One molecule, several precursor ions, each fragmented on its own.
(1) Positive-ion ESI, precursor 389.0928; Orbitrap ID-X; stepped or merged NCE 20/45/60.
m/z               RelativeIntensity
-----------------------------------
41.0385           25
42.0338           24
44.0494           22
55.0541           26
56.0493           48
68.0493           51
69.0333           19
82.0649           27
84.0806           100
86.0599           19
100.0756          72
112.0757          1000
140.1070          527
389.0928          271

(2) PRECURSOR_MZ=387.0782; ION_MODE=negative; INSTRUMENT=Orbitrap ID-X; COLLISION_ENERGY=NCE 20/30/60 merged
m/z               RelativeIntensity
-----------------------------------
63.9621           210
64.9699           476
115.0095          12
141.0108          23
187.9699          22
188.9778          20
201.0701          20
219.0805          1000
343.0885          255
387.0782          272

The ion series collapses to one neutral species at 388.0855 from 389.0928 as [M+H]+; 388.0855 from 387.0782 as [M-H]-.
Question: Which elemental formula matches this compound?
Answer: C16H21ClN2O5S
Question: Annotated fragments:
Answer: from the [M+H]+ precursor, 140.1070 C8H14NO+; 112.0757 C6H10NO+; 100.0756 C5H10NO+; 84.0806 C5H10N+; 68.0493 C4H6N+
Question: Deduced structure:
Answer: Cc1c(Cl)cc(C(=O)O)cc1S(=O)(=O)NCC1(N2CCOCC2)CC1
